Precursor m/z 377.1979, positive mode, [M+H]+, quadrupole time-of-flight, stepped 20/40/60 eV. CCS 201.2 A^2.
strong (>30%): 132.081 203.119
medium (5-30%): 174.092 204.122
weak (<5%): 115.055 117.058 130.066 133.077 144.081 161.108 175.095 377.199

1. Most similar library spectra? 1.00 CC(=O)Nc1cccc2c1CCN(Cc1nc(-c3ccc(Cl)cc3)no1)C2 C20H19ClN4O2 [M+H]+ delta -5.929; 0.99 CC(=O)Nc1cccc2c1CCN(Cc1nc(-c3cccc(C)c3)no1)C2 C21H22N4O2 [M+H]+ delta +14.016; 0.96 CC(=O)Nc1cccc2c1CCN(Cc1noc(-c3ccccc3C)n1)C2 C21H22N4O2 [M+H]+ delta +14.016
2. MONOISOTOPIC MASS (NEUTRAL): 376.1899
3. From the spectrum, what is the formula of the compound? C22H24N4O2
4. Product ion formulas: 203.119 C12H15N2O+, 174.092 C11H12NO+, 132.081 C9H10N+
5. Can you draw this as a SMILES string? CCc1ccc(-c2noc(CN3CCc4c(cccc4NC(C)=O)C3)n2)cc1
